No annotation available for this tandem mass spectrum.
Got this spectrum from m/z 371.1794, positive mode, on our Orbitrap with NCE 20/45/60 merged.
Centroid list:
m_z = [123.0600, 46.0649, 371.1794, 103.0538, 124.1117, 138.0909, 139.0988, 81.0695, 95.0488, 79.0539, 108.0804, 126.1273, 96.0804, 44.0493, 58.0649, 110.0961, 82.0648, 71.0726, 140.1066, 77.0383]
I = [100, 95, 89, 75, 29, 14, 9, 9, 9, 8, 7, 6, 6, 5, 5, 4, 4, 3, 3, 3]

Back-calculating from [M+H]+, 371.1794 - 1.0073 yields a neutral mass of 370.1721 Da.
Formula: C18H27FN2O3S, -1.4 ppm, RDBE 6 (one of 33 candidates at 5 ppm).
The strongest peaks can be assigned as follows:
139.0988 C8H13NO+, loss of C10H15FNO2S
138.0909 C8H12NO+, loss of C10H16FNO2S
124.1117 C8H14N+, loss of C10H14FNO3S
123.0600 C8H8F+, loss of C10H20N2O3S
103.0538 C8H7+, loss of C10H21FN2O3S
95.0488 C6H7O+, loss of C12H21FN2O2S
81.0695 C6H9+, loss of C12H19FN2O3S
79.0539 C6H7+, loss of C12H21FN2O3S
46.0649 C2H8N+, loss of C16H20FNO3S
Here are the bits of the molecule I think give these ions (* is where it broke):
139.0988 *C1CCC2C(C1)OCCN2*
138.0909 *C1CCC2C(C1)OCCN2*
124.1117 *C1CCC(N(C)C)CC1*
123.0600 *CCc1ccc(F)cc1
Note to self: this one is CN(C)C1CCC2C(C1)OCCN2S(=O)(=O)CCc1ccc(F)cc1, C18H27FN2O3S.
